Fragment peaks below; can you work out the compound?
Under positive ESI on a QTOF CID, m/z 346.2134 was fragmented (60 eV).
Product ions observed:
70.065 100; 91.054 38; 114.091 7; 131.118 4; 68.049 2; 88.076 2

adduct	[M+H]+
formula	C19H27N3O3
smiles	C1CC(C(=O)NCC2CN(C)CCO2)N(C(=O)Cc2ccccc2)C1
name	N-[(4-methylmorpholin-2-yl)methyl]-1-(2-phenylacetyl)pyrrolidine-2-carboxamide
